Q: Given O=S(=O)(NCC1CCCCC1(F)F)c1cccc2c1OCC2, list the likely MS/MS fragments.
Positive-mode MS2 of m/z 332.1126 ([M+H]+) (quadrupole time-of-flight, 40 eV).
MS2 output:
mz,intensity,formula
91.0548,83,C7H7+
93.0708,3,
107.0492,4,C7H7O+
119.0499,97,
135.0447,30,
183.0122,100,C8H7O3S+
Collision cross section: 169.2
